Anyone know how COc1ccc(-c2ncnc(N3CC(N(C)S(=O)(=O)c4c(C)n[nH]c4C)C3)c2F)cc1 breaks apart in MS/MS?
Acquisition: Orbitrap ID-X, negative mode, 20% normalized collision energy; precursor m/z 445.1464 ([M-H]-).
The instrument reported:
<pre>
> 150.104: 100%
> 218.074: 4% (C11H9FN3O-)
> 273.116: 9% (C14H14FN4O-)
> 381.186: 49%
> 445.148: 44% (C20H22FN6O3S-)
</pre>
